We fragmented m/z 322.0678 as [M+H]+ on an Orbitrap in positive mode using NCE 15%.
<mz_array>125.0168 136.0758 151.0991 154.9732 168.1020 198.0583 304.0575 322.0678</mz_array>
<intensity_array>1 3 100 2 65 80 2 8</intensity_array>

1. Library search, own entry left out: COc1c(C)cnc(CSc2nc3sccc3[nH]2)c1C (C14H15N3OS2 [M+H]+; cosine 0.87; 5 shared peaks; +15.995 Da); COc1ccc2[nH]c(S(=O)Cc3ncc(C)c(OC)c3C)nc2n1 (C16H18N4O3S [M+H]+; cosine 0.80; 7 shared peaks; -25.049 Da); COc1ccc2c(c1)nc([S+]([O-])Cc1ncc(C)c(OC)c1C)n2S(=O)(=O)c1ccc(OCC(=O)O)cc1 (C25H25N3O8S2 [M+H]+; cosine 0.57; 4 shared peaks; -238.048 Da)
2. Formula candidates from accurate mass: C14H15N3O2S2 (-0.1 ppm), C11H19ClF3NS2 (+1.8 ppm), C16H10F3NO3 (-2.3 ppm), C9H16ClN7S2 (+2.5 ppm), C22H8FNO (+4.8 ppm); 38 CHNOPSFCl formulas within 5 ppm
3. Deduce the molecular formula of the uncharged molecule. C14H15N3O2S2
4. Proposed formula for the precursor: C14H16N3O2S2+
5. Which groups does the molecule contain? methoxy; pyridine; thiophene; imidazole
6. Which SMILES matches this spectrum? COc1c(C)cnc(C[S+]([O-])c2nc3sccc3[nH]2)c1C
